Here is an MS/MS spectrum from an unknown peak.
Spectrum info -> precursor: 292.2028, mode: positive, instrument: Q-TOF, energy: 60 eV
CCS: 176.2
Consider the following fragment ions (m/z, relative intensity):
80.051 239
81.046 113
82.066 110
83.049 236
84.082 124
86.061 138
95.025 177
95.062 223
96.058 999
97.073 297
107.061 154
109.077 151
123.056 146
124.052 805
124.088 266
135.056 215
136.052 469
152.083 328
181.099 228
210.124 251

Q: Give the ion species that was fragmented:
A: [M+H]+
Q: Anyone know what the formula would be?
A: C16H25N3O2
Q: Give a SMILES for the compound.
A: CC1CN(c2cncc(OCC3CCCC3)n2)CCCO1
Q: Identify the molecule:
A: 4-[6-(cyclopentylmethoxy)pyrazin-2-yl]-2-methyl-1,4-oxazepane
